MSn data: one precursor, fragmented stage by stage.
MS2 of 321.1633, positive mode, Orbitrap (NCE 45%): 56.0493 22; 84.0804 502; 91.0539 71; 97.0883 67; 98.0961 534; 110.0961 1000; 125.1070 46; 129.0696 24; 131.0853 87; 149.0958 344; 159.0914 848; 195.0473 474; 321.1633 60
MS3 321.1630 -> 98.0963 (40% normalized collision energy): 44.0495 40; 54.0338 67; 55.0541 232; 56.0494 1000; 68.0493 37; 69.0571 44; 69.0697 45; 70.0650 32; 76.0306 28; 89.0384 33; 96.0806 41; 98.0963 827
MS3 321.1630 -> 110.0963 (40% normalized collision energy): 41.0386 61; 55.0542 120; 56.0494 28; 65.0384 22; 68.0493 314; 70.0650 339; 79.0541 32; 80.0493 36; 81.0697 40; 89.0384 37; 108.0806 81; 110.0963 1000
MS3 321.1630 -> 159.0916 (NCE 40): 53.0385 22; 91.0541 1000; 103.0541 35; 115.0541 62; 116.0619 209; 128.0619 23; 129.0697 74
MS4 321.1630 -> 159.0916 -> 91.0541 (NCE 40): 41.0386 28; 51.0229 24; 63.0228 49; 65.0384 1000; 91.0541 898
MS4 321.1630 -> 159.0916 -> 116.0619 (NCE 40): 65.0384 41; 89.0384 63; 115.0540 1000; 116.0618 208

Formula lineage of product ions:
C17H25N2O2S+ -(C11H13NO2S)-> C6H12N+
C17H25N2O2S+ -(C10H13NO2S)-> C7H12N+
adduct	[M+H]+
formula	C17H24N2O2S
smiles	O=S(=O)(c1ccc2c(c1)CCCC2)N1CC(N2CCCC2)C1
